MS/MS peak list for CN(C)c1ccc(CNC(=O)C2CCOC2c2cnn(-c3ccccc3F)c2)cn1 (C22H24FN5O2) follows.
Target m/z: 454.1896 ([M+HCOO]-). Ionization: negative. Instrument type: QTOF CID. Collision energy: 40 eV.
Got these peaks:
181.078 0.358
193.077 0.158 = C13H9N2-
213.083 0.161 = C13H10FN2-
231.094 1.000 = C13H12FN2O-
